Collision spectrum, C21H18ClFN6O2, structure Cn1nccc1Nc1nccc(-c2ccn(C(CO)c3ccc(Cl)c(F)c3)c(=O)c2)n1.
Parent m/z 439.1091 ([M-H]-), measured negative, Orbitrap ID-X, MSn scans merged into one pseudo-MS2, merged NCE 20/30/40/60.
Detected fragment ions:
439.1080 [100]
421.0972 [71]
409.0973 [18]
379.0866 [18]
366.0914 [5]
266.1038 [12]
266.0970 [3]
266.0913 [4]
265.0838 [28]
238.0730 [4]
237.0889 [3]
121.0519 [21]
